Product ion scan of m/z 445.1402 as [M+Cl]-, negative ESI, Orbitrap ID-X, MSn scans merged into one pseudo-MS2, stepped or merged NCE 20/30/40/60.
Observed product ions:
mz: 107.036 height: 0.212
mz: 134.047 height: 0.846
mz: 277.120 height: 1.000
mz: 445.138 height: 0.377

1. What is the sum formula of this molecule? C20H22N6O4
2. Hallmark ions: 134.047 = deprotonated adenine
3. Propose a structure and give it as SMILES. OCC1OC(n2cnc3c(NCCc4c[nH]c5ccccc45)ncnc32)C(O)C1O
4. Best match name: A2AR-agonist-1
